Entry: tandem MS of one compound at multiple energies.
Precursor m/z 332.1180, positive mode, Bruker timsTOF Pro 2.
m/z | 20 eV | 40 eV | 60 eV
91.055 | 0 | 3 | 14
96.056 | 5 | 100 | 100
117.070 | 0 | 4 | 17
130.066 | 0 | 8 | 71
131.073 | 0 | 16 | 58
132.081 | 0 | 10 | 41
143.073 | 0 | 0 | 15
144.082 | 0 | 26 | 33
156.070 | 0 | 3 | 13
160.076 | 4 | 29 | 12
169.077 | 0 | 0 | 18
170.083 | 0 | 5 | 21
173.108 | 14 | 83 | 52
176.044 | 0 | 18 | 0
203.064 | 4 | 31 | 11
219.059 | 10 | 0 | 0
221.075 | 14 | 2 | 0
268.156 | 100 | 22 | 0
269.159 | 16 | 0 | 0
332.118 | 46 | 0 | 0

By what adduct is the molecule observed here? [M+H]+
Molecular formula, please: C15H17N5O2S
Annotation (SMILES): Cc1cc(C)cc(-n2ccnc2S(=O)(=O)Cc2ncnn2C)c1
